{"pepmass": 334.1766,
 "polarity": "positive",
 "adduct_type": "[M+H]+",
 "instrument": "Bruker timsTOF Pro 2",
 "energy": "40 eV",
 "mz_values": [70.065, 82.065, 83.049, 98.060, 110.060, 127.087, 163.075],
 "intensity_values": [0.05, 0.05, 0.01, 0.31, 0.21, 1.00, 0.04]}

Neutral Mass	333.1689
Candidate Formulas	C9H25ClFN7O3 (+0.5 ppm), C17H23N3O4 (+1.4 ppm), C15H28FN3S2 (-4.6 ppm), C17H23F4NO (-6.8 ppm), C15H22F3N3O2 (+8.7 ppm); 31 CHNOPSFCl formulas within 10 ppm
Formula	C17H23N3O4
Fragments	127.087 C6H11N2O+; 110.060 C6H8NO+; 98.060 C5H8NO+; 82.065 C5H8N+; 70.065 C4H8N+
Diagnostic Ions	70.065 = pyrrolinium (proline/pyrrolidine immonium)
Smiles	NC(=O)C1CCN(CC(=O)NCCc2ccc3c(c2)OCCO3)C1
